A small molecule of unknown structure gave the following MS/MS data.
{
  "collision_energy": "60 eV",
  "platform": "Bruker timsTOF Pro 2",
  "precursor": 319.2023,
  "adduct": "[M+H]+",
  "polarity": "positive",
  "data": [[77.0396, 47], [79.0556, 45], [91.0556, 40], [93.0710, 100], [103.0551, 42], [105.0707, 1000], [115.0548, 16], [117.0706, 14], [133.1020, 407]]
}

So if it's [M+H]+, the molecule itself is 319.2023 - 1.0073 = 318.1950 Da.
Neutral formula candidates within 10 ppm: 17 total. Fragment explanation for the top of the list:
C11H26N8OS 0.0 ppm, 96%
C18H26N2O3 +2.1 ppm, 100%
C16H28F2N2S +2.8 ppm, 96%
C16H23FN6 -5.7 ppm, 100%
C18H26F4 -6.4 ppm, 96%
The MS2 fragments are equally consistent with C18H26N2O3 and with C16H23FN6; C18H26N2O3 is the formula (+2.1 ppm, RDBE 7).
Subformula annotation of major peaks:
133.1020 C10H13+, loss of C8H14N2O3
93.0710 C7H9+, loss of C11H18N2O3
91.0556 C7H7+, loss of C11H20N2O3
79.0556 C6H7+, loss of C12H20N2O3
77.0396 C6H5+, loss of C12H22N2O3; phenyl
Formula C18H26N2O3 - structure Cc1ccc(C(C)(C)C(=O)NCC2(C(N)=O)CCOCC2)cc1.
